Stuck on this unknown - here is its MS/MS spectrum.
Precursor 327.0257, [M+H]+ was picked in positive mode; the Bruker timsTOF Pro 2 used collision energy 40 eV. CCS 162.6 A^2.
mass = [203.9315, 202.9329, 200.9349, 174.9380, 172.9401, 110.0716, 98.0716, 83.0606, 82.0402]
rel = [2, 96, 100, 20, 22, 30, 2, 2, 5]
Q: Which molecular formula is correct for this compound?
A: C12H12BrFN4O
Q: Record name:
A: 2-bromo-N-[(4-ethyl-4H-1,2,4-triazol-3-yl)methyl]-5-fluorobenzamide
Q: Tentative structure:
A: CCn1cnnc1CNC(=O)c1cc(F)ccc1Br
